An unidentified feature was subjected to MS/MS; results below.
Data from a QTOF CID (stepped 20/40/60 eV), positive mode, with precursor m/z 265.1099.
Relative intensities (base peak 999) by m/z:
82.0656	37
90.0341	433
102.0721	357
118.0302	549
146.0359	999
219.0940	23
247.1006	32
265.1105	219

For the [M+H]+ case the neutral comes to 265.1099 - 1.0073 = 264.1026 Da.
Candidates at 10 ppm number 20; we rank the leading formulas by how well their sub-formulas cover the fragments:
C12H13FN4O2 +1.4 ppm, 100%
C15H12N4O +5.7 ppm, 85%
C12H16N4OS -7.0 ppm, 83%
The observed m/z 102.0721 matches C5H9FN+, which is contained in C12H13FN4O2 and absent from C15H12N4O.
On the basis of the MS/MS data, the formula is C12H13FN4O2 (+1.4 ppm; 8 rings and double bonds).
Top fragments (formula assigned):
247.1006 C12H12FN4O+, loss of water (H2O)
102.0721 C5H9FN+, loss of C7H5N3O2
90.0341 C6H4N+, loss of C6H10FN3O2
82.0656 C5H8N+, loss of C7H6FN3O2
The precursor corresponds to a C12H13FN4O2 species with structure O=C(c1ccc2[nH]nnc2c1)N1CC(F)CC1CO.
Some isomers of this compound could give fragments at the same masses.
